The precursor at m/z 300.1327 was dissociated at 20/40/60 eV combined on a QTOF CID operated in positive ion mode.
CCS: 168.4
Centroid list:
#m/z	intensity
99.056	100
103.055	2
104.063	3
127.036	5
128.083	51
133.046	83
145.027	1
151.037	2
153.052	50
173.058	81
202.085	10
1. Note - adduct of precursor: [M+H]+
2. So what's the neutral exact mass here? 299.1245
3. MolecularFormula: C14H16F3N3O
4. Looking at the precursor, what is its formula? C14H17F3N3O+
5. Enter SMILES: c1cc(C(F)(F)F)ccc1C(C)NCc1nnc(CC)o1
